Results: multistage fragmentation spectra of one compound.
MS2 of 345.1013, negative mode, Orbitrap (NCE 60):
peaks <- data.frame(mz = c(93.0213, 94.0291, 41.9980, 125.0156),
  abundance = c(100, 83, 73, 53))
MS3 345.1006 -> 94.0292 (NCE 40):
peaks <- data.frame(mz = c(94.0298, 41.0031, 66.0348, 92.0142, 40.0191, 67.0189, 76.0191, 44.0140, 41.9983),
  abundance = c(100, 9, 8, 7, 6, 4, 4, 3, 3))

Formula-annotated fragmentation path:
C18H18ClN2O3- -(C13H14ClNO2)-> C5H4NO-
Q: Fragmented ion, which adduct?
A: [M-H]-
Q: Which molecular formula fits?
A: C18H19ClN2O3
Q: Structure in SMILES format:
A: O=C(NCCc1ccc(Cl)cc1)c1ccnc(OC2CCOC2)c1
